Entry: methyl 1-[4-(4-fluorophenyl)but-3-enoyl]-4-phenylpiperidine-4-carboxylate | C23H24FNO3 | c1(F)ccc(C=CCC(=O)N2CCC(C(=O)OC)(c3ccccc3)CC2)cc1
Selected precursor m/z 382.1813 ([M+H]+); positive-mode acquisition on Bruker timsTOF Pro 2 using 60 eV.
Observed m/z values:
- less abundant: 128.0627 91.0547 [C7H7+] 131.0860 [C10H11+] 145.0452 [C10H6F+]
- abundant: 135.0610 [C9H8F+] 115.0547 [C9H7+] 109.0454 [C7H6F+] 133.0454 [C9H6F+]
